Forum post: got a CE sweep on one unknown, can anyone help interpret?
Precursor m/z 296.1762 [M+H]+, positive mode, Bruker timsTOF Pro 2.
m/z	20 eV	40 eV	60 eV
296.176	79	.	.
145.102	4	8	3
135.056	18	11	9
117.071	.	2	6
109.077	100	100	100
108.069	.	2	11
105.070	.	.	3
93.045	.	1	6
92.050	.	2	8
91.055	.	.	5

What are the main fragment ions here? 135.056 C7H7N2O+, 109.077 C6H9N2+, 108.069 C6H8N2+
Elemental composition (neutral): C18H21N3O
Best-matching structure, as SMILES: N(C(=O)Nc1ccncc1C)C1CC(C)(C)c2ccccc21
